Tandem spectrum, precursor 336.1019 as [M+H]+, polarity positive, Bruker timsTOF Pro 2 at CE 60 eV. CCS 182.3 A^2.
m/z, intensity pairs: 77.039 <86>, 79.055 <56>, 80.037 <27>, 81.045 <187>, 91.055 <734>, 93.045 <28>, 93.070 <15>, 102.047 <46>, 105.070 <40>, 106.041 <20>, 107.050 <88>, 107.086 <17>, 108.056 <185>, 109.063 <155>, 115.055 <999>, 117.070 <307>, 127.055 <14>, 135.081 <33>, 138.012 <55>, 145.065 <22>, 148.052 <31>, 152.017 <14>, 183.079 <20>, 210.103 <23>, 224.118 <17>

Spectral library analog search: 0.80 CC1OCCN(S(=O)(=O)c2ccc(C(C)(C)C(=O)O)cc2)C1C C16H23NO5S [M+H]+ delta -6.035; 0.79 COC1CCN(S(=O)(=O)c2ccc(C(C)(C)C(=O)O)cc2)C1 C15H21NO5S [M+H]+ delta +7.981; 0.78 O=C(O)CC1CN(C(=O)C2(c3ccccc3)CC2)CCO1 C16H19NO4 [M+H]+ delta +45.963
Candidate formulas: C15H17N3O4S (+1.9 ppm), C13H19F2N3OS2 (+2.6 ppm), C17H19Cl2N3 (-2.9 ppm), C13H22NO5PS (-3.0 ppm); 76 CHNOPSFCl formulas within 10 ppm
Empirical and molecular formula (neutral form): C15H17N3O4S
Annotate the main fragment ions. 117.070 C9H9+, 115.055 C9H7+, 81.045 C4H5N2+
Inferred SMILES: CC(C)(C(=O)O)c1ccc(S(=O)(=O)NCc2ncccn2)cc1
What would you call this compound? 2-methyl-2-(4-{[(pyrimidin-2-yl)methyl]sulfamoyl}phenyl)propanoic acid
